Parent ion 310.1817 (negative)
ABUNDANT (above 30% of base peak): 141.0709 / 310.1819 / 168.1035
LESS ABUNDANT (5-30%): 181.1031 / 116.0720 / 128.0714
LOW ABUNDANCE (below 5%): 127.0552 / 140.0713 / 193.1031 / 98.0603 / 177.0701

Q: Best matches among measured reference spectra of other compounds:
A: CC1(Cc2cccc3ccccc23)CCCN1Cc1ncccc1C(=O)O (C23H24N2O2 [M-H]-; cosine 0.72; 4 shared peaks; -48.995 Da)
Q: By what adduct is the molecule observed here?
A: [M-H]-
Q: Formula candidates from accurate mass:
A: C20H25NO2 (+1.4 ppm), C14H31Cl2N3 (-1.7 ppm), C15H26ClN5 (+4.2 ppm), C10H26FN7OS (-4.4 ppm), C12H30ClN5S (-6.6 ppm); 21 CHNOPSFCl formulas within 10 ppm
Q: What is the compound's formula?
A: C20H25NO2
Q: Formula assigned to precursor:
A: C20H24NO2-
Q: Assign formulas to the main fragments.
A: 181.1031 C14H13-, 168.1035 C9H14NO2-, 141.0709 C11H9-
Q: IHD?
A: 9
Q: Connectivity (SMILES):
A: O=C(O)CCCCN1CCCC1Cc1ccc2ccccc2c1
Q: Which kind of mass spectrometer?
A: Bruker timsTOF Pro 2
Q: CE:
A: 40 eV
Q: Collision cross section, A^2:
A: 182.2
